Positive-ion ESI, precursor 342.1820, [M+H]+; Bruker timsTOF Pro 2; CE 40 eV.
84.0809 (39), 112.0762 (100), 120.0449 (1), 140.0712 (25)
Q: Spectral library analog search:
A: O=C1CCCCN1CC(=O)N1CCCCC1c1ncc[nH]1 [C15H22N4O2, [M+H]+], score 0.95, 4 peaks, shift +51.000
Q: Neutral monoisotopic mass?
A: 341.1739
Q: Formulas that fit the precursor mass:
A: C19H23N3O3 (+2.3 ppm), C14H24ClN7O (+4.8 ppm), C13H24N7O2P (+5.3 ppm), C16H24F5NO (-9.0 ppm); 41 CHNOPSFCl formulas within 10 ppm
Q: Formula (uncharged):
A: C19H23N3O3
Q: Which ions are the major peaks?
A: 140.0712 C7H10NO2+; 112.0762 C6H10NO+; 84.0809 C5H10N+
Q: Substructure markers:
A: 84.0809 = tetrahydropyridinium (piperidine type)
Q: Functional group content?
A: amide; lactam; benzene ring; piperidine
Q: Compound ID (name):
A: 1-{2-[2-(1,3-benzoxazol-2-yl)piperidin-1-yl]-2-oxoethyl}piperidin-2-one
Q: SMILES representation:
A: O=C1CCCCN1CC(=O)N1CCCCC1c1nc2ccccc2o1
